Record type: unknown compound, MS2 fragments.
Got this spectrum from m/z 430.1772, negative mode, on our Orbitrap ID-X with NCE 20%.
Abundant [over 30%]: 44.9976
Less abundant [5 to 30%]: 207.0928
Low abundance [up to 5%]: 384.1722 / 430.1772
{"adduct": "[M+HCOO]-", "formula": "C21H24FN3O3", "smiles": "COc1ccc(CCNC(=O)NCC2CC(=O)N(c3ccc(F)cc3)C2)cc1"}
